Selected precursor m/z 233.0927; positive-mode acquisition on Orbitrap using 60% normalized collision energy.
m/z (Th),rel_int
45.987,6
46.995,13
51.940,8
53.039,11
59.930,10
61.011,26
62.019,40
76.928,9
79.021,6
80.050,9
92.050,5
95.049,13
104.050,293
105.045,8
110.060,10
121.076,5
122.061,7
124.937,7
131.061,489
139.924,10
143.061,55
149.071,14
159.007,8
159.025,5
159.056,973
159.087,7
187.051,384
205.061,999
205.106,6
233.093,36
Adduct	[M+H]+
Formula	C12H12N2O3
Class	Diazanaphthalenes / Naphthyridines
Np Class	Alkaloids > Nicotinic acid alkaloids
Smiles	CCn1cc(C(=O)O)c(=O)c2ccc(C)nc21
Name	nalidixic acid
Reported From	Phaseolus vulgaris
